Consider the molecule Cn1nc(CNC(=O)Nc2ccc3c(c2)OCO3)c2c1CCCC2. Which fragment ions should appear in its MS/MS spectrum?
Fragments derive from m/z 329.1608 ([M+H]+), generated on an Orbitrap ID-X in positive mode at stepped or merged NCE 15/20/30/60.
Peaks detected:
TALL [30-100%]: 149.107 [C9H13N2+]; 166.134 [C9H16N3+]. MEDIUM [5-30%]: 121.076 [C7H9N2+]; 329.161 [C17H21N4O3+]. SHORT [0-5%]: 192.113 [C10H14N3O+].
